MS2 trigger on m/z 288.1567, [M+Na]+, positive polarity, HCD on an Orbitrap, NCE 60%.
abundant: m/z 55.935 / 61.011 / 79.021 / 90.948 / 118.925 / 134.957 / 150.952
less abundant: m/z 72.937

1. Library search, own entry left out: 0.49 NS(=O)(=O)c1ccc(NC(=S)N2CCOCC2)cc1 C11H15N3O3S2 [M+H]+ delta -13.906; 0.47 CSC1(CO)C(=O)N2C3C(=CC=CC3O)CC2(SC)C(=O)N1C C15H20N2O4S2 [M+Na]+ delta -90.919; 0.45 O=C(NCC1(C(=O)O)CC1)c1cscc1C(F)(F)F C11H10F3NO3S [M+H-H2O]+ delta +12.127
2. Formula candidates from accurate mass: C15H23NO3 (-1.2 ppm), C9H24N5O2P (+2.7 ppm), C8H23N7OS (-3.8 ppm), C8H20FN7O2 (+4.6 ppm); 6 CHNOPSFCl formulas within 5 ppm
3. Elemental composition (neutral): C15H23NO3
